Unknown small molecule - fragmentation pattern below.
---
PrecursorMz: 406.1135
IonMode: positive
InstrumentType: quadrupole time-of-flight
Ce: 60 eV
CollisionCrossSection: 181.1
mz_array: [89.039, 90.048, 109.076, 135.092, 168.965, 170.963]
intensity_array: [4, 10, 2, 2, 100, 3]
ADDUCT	[M+H]+
FORMULA	C19H24BrN3O2
SMILES	CCN(Cc1cccc(Br)c1)C(=O)C1CCOC1c1cnn(C)c1C
